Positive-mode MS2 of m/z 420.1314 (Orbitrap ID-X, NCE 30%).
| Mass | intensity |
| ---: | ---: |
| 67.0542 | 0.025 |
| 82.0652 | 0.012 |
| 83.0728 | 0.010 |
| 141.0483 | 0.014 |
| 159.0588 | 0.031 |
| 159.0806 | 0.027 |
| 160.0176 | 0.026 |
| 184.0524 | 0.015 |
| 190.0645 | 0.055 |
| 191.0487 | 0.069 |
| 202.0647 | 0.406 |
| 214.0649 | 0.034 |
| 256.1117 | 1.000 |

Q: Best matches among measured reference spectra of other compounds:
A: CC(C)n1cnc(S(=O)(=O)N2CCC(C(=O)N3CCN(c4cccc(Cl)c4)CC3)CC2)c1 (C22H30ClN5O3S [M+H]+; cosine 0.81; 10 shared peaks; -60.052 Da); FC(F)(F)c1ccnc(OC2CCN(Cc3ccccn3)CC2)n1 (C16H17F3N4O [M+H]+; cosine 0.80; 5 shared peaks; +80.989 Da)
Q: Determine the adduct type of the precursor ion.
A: [M+H]+
Q: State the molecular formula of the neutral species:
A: C16H20F3N5O3S
Q: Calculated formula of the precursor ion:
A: C16H21F3N5O3S+
Q: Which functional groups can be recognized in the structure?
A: sulfonamide; piperidine; imidazole; pyrimidine; trifluoromethyl
Q: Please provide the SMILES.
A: CC(C)n1cnc(S(=O)(=O)N2CCC(Oc3nccc(C(F)(F)F)n3)CC2)c1
